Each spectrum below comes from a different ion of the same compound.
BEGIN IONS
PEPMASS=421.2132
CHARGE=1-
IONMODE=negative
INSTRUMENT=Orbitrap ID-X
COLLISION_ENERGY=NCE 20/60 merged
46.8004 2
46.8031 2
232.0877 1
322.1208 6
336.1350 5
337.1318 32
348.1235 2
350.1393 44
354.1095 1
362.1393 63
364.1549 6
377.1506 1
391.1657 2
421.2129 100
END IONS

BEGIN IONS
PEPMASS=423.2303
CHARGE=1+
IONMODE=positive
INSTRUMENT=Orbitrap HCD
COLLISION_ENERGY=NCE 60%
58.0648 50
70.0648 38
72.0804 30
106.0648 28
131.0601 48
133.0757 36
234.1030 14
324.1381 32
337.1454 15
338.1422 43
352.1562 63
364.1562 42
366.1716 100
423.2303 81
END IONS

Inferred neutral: 422.2205 from 421.2132 as [M-H]-; 422.2230 from 423.2303 as [M+H]+
formula	C26H26N6
fragments	from the [M-H]- precursor, 364.1549 C23H18N5-; 362.1393 C23H16N5-; 350.1393 C22H16N5-; 337.1318 C21H15N5-; 322.1208 C21H14N4-
smiles	Cc1ccc(-c2nc3ccc(-c4nc5ccc(N6CCN(C)CC6)cc5[nH]4)cc3[nH]2)cc1
